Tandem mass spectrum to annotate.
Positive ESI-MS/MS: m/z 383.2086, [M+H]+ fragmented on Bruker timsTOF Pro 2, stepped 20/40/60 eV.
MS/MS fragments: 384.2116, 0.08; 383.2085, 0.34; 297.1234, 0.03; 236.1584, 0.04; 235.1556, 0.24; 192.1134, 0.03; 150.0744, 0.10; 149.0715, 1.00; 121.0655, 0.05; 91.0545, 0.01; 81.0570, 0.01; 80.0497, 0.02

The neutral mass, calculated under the [M+H]+ assumption, is 383.2086 - 1.0073 = 382.2013 Da.
Exam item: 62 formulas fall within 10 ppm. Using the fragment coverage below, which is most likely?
C18H27FN4O4 -0.8 ppm, 93%
C19H31N2O4P -2.1 ppm, 93%
C21H26N4O3 +2.2 ppm, 95%
C15H27N8O2P +4.9 ppm, 95%
C14H23FN10O2 +6.2 ppm, 95%
Candidate C21H26N4O3 preferred (+2.2 ppm, RDBE 11); candidates such as C15H27N8O2P achieve the same coverage only with more heteroatom kinds.
Product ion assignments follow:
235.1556 C12H19N4O+, loss of C9H8O2
192.1134 C10H14N3O+, loss of C11H13NO2
149.0715 C8H9N2O+, loss of C13H18N2O2
121.0655 C8H9O+, loss of C13H18N4O2
Fragment-to-structure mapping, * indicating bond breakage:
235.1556 *N1CCN(C(=O)c2cc(C3CC3)n(C)n2)CC1
149.0715 *C(=O)c1cc(C2CC2)n(C)n1
121.0655 *Cc1cccc(OC)c1
What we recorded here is 1-[4-(5-cyclopropyl-1-methyl-1H-pyrazole-3-carbonyl)piperazin-1-yl]-2-(3-methoxyphenyl)ethan-1-one, with formula C21H26N4O3 and SMILES c1(C2CC2)cc(C(=O)N2CCN(C(=O)Cc3cccc(OC)c3)CC2)nn1C.
